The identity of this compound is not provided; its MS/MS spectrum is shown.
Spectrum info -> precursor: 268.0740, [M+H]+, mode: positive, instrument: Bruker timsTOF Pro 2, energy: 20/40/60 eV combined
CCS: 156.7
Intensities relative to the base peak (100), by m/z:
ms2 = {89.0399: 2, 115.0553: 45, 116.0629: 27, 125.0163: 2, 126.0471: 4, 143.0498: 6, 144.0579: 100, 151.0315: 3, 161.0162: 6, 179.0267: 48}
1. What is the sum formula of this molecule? C13H14ClNO3
2. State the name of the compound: 2-{1-[2-(2-chlorophenyl)cyclopropyl]-N-methylformamido}acetic acid
3. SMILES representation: c1(Cl)ccccc1C1CC1C(=O)N(C)CC(=O)O
